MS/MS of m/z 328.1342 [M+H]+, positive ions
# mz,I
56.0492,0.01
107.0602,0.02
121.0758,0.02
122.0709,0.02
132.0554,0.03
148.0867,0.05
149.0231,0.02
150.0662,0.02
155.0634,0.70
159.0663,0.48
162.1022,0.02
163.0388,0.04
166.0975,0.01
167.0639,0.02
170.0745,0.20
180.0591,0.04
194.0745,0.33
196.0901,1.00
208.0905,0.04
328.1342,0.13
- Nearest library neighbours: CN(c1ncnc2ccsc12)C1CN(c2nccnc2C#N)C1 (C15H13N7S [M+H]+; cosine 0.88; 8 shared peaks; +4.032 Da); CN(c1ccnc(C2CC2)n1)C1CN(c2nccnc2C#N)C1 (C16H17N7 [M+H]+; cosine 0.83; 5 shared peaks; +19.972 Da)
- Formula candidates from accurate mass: C9H16F3N7O3 (+0.8 ppm), C15H17N7S (+0.9 ppm), C14H21F4NOS (-3.3 ppm), C13H24Cl2FN3O (-3.4 ppm); 25 CHNOPSFCl formulas within 5 ppm
- Formula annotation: C15H17N7S
- MS2 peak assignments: 196.0901 C9H14N3S+, 194.0745 C9H12N3S+, 170.0745 C7H12N3S+, 159.0663 C8H7N4+, 148.0867 C8H10N3+
- Does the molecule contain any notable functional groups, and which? nitrile, thioether, pyrimidine
- Which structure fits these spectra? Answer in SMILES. CSc1nc(C)cc(N(C)C2CN(c3nccnc3C#N)C2)n1
- MS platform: Orbitrap ID-X
- Which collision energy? 45% (normalized)
